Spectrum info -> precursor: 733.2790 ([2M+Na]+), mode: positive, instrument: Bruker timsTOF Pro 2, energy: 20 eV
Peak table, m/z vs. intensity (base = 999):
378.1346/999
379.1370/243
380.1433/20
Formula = C18H18FN5O2
Rdbe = 12
